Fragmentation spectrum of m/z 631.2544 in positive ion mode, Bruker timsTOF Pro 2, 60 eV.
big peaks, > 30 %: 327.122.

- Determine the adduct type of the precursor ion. [2M+Na]+
- What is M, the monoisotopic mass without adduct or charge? 304.1324
- Formula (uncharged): C18H16N4O
